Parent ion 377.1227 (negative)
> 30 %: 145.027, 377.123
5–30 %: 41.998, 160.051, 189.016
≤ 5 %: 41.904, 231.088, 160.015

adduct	[M-H]-
formula	C18H17F3N4O2
fragments	160.051 C8H6N3O-, 145.027 C7H4F3-, 41.998 CNO-
diagnostic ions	41.998 = cyanate
smiles	CCN1CCN(c2ccc(NC(=O)c3ccc(C(F)(F)F)cc3)cn2)C1=O
instrument	Orbitrap ID-X
collision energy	merged NCE 20/60
